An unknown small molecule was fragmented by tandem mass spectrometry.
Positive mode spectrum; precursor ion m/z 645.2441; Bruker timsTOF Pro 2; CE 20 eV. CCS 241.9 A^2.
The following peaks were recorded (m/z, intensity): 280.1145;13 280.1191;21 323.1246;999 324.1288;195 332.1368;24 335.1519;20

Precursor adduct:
[2M+H]+
Elemental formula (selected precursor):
C32H29N12O4+
From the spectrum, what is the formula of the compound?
C16H14N6O2
Resolved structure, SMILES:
NC(=O)Nc1cccc(C(=O)Nc2cccc(-c3nnc[nH]3)c2)c1
Can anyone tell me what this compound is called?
3-(carbamoylamino)-N-[3-(4H-1,2,4-triazol-3-yl)phenyl]benzamide
